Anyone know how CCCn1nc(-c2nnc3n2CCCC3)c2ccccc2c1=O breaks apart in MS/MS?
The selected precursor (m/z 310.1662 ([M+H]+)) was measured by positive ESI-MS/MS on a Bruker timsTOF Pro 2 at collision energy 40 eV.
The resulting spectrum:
128.050  2, 130.029  3, 154.029  3, 171.056  3, 172.052  4, 187.063  2, 198.067  23, 211.111  3, 227.081  16, 238.099  3, 239.106  4, 240.114  3, 253.106  3, 268.120  100, 310.167  66
